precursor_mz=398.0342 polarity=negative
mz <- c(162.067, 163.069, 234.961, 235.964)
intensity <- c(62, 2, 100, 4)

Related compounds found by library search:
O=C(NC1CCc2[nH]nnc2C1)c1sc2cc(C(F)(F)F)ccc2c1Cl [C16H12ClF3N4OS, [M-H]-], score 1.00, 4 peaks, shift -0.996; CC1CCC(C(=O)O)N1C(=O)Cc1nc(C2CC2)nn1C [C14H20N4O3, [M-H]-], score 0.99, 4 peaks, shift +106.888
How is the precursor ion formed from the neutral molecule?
[M-H]-
What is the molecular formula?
C17H13ClF3N3OS
Elemental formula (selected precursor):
C17H12ClF3N3OS-
Substructure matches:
amide; benzene ring; thiophene; pyrazole; trifluoromethyl; aryl chloride
Q: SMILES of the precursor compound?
O=C(NC1CCc2cn[nH]c2C1)c1sc2cc(C(F)(F)F)ccc2c1Cl
Title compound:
3-chloro-N-(4,5,6,7-tetrahydro-1H-indazol-6-yl)-6-(trifluoromethyl)-1-benzothiophene-2-carboxamide
Instrument:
Bruker timsTOF Pro 2
Energy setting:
20/40/60 eV combined
Collision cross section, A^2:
190.0
